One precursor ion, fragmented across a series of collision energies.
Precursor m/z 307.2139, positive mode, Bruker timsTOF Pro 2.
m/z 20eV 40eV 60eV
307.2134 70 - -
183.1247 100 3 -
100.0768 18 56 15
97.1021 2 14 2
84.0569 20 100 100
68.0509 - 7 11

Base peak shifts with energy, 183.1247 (C8H15N4O+) first, then 84.0569 (C3H6N3+) at the top of the ramp.
adduct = [M+H]+
fragments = 183.1247 C8H15N4O+; 100.0768 C5H10NO+; 97.1021 C7H13+; 84.0569 C3H6N3+; 68.0509 C4H6N+
formula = C16H26N4O2
smiles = COC1CC(c2nncn2C)N(C(=O)C2CCCCCC2)C1
